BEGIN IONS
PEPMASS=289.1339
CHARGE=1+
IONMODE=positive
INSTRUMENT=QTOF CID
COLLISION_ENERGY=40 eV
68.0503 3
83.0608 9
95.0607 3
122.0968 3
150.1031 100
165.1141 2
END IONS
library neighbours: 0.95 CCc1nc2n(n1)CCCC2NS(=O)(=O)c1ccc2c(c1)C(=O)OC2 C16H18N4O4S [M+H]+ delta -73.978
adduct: [M+H]+
formula: C11H20N4O3S
precursor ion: C11H21N4O3S+
fragments: 150.1031 C8H12N3+, 68.0503 C4H6N+
smiles: CCc1nc2n(n1)CCCC2NS(=O)(=O)CCOC
